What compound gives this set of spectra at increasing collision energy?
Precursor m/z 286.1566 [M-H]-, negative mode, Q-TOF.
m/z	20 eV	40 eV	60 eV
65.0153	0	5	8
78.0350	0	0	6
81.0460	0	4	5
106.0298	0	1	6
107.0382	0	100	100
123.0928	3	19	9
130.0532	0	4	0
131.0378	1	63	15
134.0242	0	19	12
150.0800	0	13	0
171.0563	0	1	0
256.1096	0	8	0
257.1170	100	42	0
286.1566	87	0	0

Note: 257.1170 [C14H15N3O2-] is the top peak at low CE, replaced by 107.0382 [C6H5NO-] once the energy is high.
- Which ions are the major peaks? 257.1170 C14H15N3O2-; 150.0800 C8H10N2O-; 134.0242 C7H4NO2-; 131.0378 C8H5NO-; 123.0928 C7H11N2-; 107.0382 C6H5NO-
- what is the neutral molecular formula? C16H21N3O2
- Compound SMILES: CCOc1ccc(NC(=O)c2cc(CC(C)C)n[nH]2)cc1
